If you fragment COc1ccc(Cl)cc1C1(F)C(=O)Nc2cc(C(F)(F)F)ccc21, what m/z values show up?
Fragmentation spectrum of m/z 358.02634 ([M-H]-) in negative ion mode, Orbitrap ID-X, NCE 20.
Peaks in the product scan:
strong (>30%): 358.02450
medium (5-30%): 338.01853 [C16H8ClF3NO2-]
weak (<5%): 41.99818 [CNO-]
